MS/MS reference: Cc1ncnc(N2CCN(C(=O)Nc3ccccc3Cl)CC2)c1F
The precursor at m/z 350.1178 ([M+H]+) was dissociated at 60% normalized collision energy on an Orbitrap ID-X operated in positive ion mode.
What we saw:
mass|Height|ion
42.0339|4|C2H4N+
56.0495|6|C3H6N+
68.0495|2|C4H6N+
70.0287|2|C3H4NO+
70.0651|21|C4H8N+
71.0603|10|C3H7N2+
85.0760|9|C4H9N2+
113.0509|14|C5H6FN2+
127.0665|28|
128.0618|27|C5H7FN3+
134.0712|7|C7H8N3+
140.0618|2|C6H7FN3+
154.0775|71|C7H9FN3+
177.1136|3|C9H13N4+
180.0932|5|C9H11FN3+
181.0885|7|C8H10FN4+
197.1198|100|C9H14FN4+
